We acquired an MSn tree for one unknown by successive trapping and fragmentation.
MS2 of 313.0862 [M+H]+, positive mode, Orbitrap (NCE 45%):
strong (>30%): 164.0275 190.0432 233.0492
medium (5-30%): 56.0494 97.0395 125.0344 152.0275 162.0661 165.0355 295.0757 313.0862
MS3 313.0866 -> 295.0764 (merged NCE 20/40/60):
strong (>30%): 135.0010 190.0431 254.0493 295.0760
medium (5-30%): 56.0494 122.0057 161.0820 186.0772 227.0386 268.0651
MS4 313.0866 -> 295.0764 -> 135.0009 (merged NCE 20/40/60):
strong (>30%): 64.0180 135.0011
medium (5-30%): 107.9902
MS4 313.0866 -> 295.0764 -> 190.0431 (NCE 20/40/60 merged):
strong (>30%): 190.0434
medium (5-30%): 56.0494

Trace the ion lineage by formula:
C14H13N6OS+ -(H2O)-> C14H11N6S+ -(C8H8N4)-> C6H3N2S+
C14H13N6OS+ -(H2O)-> C14H11N6S+ -(C5H3N3)-> C9H8N3S+
Formula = C14H12N6OS
Smiles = O=C(NC1CN(c2ncnc3ccsc23)C1)c1cnccn1
